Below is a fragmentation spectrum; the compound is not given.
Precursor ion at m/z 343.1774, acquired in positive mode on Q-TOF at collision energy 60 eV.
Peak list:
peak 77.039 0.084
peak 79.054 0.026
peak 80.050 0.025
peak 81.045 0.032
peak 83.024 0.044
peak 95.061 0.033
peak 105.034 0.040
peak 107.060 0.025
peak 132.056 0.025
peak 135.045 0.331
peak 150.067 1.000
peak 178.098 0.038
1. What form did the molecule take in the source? [M+H]+
2. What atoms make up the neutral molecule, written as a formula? C18H22N4O3
3. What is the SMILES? c1cc(CN(C)C(=O)Nc2cc(C3CCC3)nn2C)cc2c1OCO2
4. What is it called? 3-[(1,3-dioxaindan-5-yl)methyl]-1-(3-cyclobutyl-1-methyl-1H-pyrazol-5-yl)-3-methylurea
